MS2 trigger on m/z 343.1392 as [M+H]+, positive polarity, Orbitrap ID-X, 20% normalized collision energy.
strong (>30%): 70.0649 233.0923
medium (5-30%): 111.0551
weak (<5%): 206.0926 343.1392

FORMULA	C17H18N4O4
GROUPS	urea, benzene ring, pyrrolidine, pyrimidine
NAME	N-(2H-1,3-benzodioxol-5-yl)-3-[(2-methylpyrimidin-4-yl)oxy]pyrrolidine-1-carboxamide
SMILES	Cc1nccc(OC2CCN(C(=O)Nc3ccc4c(c3)OCO4)C2)n1
